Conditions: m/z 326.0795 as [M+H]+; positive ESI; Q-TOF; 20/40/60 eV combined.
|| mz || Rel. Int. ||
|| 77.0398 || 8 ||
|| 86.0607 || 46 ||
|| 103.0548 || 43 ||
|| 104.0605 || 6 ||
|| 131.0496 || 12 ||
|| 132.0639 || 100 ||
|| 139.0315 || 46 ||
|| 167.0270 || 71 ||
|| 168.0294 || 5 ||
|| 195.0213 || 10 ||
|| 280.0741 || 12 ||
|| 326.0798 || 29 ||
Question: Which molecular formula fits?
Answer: C15H16ClNO5
Question: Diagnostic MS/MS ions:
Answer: 77.0398 = phenyl
Question: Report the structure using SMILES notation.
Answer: O=C(O)C1COCCN1C(=O)C1COc2ccc(Cl)cc2C1
